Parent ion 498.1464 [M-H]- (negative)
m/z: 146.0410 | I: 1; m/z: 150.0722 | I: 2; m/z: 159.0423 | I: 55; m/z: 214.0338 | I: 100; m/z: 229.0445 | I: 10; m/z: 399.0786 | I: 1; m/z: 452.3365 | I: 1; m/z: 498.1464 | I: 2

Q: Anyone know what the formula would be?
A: C23H25F4N3O3S
Q: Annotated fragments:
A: 214.0338 C9H9FNO2S-; 159.0423 C8H6F3-
Q: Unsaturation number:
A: 11
Q: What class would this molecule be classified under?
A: Organic acids and derivatives > Carboxylic acids and derivatives > Amino acids, peptides, and analogues
Q: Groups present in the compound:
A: amide; secondary amine; sulfonamide; benzene ring; pyrrolidine; trifluoromethyl; aryl fluoride
Q: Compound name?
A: PFI-2
Q: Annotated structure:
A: O=C(C(Cc1cccc(C(F)(F)F)c1)NS(=O)(=O)c1cc(F)c2c(c1)CCNC2)N1CCCC1
Q: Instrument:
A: Orbitrap ID-X
Q: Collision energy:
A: NCE 45
